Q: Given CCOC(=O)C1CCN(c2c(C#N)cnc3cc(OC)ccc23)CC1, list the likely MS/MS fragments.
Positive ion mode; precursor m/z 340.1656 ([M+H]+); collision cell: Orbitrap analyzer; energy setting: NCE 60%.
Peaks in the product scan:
+++ [over 30%]: [200.082, 212.082, 312.135]
++ [5 to 30%]: [67.054, 69.070, 113.060, 157.064, 185.058]
+ [up to 5%]: [41.039, 82.065, 95.049, 170.048, 185.072, 187.087, 226.098, 252.113, 266.129, 269.116, 276.114, 340.166]
